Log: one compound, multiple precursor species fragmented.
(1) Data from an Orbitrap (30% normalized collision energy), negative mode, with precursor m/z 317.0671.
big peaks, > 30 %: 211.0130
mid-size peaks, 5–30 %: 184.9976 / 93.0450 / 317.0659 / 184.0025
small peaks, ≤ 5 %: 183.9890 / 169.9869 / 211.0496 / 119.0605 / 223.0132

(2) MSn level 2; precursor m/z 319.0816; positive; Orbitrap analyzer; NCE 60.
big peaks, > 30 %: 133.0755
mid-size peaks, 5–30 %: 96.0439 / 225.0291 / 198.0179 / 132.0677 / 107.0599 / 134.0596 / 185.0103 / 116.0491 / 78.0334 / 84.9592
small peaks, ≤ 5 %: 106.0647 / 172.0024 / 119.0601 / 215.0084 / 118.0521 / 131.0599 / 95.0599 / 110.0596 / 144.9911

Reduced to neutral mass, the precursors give 318.0744 from 317.0671 as [M-H]-, 318.0743 from 319.0816 as [M+H]+.
What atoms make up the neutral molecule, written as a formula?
C15H12F2N4S
Q: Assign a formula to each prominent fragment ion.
from the [M-H]- precursor, 211.0130 C9H5F2N2S-; 184.9976 C7H3F2N2S-; 184.0025 C8H4F2NS-; 93.0450 C5H5N2-
Molecule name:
4,6-difluoro-N-[1-(pyridin-2-yl)azetidin-3-yl]-1,3-benzothiazol-2-amine
Canonical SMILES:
Fc1cc(F)c2nc(NC3CN(c4ccccn4)C3)sc2c1
